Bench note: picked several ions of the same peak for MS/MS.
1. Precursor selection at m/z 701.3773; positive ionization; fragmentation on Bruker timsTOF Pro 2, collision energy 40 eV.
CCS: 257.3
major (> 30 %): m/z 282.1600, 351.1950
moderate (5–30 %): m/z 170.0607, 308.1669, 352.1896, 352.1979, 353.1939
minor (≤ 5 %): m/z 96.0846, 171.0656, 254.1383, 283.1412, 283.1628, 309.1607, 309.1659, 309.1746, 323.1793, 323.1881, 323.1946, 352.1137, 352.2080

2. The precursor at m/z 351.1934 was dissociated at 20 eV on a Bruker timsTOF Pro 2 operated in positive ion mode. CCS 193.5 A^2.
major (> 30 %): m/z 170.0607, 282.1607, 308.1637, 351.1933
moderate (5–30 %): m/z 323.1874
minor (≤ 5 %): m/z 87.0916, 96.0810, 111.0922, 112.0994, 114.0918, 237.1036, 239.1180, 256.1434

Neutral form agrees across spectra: 350.1850 from 701.3773 as [2M+H]+; 350.1861 from 351.1934 as [M+H]+.
{"formula": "C19H22N6O", "fragments": "from the [2M+H]+ precursor, 351.1950 C19H23N6O+; 282.1600 C17H20N3O+; 170.0607 C11H8NO+", "smiles": "CN(C)C1CN(C(=O)c2ccc(C3(C#N)CC3)cc2)CC1n1ccnn1"}
